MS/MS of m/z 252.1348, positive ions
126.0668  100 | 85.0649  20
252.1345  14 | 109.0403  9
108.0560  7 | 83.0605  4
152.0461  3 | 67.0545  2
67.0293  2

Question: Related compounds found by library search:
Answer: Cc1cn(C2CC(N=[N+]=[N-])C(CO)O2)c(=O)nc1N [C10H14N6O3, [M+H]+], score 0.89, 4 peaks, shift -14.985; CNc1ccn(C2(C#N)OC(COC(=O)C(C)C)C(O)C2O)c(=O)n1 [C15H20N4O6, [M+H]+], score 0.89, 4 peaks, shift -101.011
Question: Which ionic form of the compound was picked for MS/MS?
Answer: [M+H]+
Question: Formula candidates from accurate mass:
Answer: C12H17N3O3 (+2.1 ppm), C9H18FN3O4 (-2.4 ppm), C12H17F4N (-8.7 ppm); 9 CHNOPSFCl formulas within 10 ppm
Question: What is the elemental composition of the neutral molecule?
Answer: C12H17N3O3
Question: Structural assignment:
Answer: n1c(NC(=O)CC2CCCCO2)cc(C)[nH]c1=O
Question: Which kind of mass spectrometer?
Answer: Bruker timsTOF Pro 2
Question: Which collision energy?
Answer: 20/40/60 eV combined
Question: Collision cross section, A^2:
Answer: 157.9
